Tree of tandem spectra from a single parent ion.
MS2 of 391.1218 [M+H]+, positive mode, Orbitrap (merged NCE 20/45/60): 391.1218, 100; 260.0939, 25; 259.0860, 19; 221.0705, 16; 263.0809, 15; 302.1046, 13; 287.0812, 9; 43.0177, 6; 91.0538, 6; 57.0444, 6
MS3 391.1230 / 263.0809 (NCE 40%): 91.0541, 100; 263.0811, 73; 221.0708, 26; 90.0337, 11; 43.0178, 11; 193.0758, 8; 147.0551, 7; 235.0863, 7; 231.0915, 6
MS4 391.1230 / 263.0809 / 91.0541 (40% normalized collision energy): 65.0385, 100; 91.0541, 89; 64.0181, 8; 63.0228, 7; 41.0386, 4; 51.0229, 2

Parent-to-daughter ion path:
C21H19N4O2S+, minus C5H8N2S gives C16H11N2O2+, minus C9H4N2O2 gives C7H7+
Formula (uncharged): C21H18N4O2S
Output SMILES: CNc1nc(C)c(-c2nc3ccccc3c(=O)n2-c2ccc(C(C)=O)cc2)s1
